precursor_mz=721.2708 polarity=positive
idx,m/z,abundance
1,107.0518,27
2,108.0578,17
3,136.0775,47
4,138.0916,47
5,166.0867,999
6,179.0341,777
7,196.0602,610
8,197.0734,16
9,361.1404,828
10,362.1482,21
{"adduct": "[2M+H]+", "formula": "C18H20N2O6", "fragments": "361.1404 C18H21N2O6+; 179.0341 C9H7O4+; 166.0867 C9H12NO2+", "smiles": "C1COCCC1(NC(=O)c1ccc(OCC(=O)O)cc1)c1cc(C)no1", "instrument": "Bruker timsTOF Pro 2", "collision_energy": "stepped 20/40/60 eV", "ccs": "254.7"}
